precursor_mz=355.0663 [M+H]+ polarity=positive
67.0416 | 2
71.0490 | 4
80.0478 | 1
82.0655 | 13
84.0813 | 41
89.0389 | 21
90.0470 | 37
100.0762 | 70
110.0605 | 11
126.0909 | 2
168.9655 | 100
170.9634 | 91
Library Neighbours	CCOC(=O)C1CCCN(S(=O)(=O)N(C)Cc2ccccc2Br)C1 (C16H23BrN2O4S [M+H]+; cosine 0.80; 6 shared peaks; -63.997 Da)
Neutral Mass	354.0579
Formula	C15H19BrN2O3
Fragments	168.9655 C7H6Br+; 110.0605 C6H8NO+; 100.0762 C5H10NO+; 90.0470 C7H6+; 89.0389 C7H5+; 84.0813 C5H10N+; 82.0655 C5H8N+; 71.0490 C4H7O+
Diagnostic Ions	84.0813 = tetrahydropyridinium (piperidine type)
Rdbe	7
Smiles	OC1(C(=O)NCc2cccc(Br)c2)CCCN(C(C)=O)C1
Instrument	Bruker timsTOF Pro 2
Collision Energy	60 eV
Ccs	173.0
